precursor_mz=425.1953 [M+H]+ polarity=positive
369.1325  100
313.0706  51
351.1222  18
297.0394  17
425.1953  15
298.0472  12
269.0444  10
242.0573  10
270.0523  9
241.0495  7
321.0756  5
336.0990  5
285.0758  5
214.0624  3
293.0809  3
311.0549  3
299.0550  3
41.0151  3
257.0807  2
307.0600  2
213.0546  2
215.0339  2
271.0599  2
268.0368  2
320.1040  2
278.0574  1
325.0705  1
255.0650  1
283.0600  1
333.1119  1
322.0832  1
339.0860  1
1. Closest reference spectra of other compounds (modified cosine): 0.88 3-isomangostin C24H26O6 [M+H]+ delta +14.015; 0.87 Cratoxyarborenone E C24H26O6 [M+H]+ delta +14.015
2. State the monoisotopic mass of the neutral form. 424.1886
3. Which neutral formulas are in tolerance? C12H31Cl2FN8O3 (0.0 ppm), C25H28O6 (-1.3 ppm), C20H31F3O4S (-3.5 ppm); 74 CHNOPSFCl formulas within 5 ppm
4. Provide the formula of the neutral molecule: C25H28O6
5. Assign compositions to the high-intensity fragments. 369.1325 C21H21O6+, 351.1222 C21H19O5+, 313.0706 C17H13O6+, 298.0472 C16H10O6+, 297.0394 C16H9O6+
6. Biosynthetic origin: Shikimates and Phenylpropanoids > Xanthones
7. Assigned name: Cowaxanthone B
8. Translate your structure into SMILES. COc1cc2oc3cc(O)c(CC=C(C)C)c(O)c3c(=O)c2c(CC=C(C)C)c1OC
9. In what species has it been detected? Garcinia cowa
10. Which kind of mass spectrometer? Orbitrap ID-X, MSn scans merged into one pseudo-MS2
11. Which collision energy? stepped or merged NCE 20/30/40/60
